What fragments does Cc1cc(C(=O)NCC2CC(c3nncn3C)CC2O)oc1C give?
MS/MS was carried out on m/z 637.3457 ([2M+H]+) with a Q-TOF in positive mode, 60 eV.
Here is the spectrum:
strong (>30%): 162.103 [C9H12N3+] 205.109 [C10H13N4O+] 301.166 [C16H21N4O2+] 123.045 [C7H7O2+] 319.177 [C16H23N4O3+]
medium (5-30%): 283.155 [C16H19N4O+] 223.119 [C10H15N4O2+] 180.113 [C9H14N3O+]
weak (<5%): 179.130 [C9H15N4+] 150.103 [C8H12N3+]
Ion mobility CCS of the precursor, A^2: 246.6
